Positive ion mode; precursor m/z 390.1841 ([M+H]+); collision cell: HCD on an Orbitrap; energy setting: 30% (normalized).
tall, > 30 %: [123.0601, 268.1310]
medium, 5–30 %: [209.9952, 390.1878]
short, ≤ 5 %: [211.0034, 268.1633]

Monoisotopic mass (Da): 389.1764. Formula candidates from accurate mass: C19H29ClFNO4 (-0.2 ppm), C15H28ClN7OS (+0.9 ppm), C21H20FN7 (+1.0 ppm); 45 CHNOPSFCl formulas within 5 ppm. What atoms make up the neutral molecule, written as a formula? C21H20FN7. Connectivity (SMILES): CC(Nc1cc(-c2cnn(C)c2)cc(Nc2cnccn2)n1)c1ccc(F)cc1. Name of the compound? ilginatinib.
